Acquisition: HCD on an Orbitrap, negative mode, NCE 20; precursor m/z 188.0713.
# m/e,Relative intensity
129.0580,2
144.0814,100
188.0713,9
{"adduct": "[M-H]-", "candidate_formulas": "C11H11NO2 (-2.1 ppm), C6H12ClN5 (+2.4 ppm), C6H11F4NO (+4.8 ppm)", "formula": "C11H11NO2", "fragments": "144.0814 C10H10N-", "neutral_losses": "CO2 (carbon dioxide) to 144.0814", "smiles": "OC(=O)Cn1c(C)cc2ccccc21"}
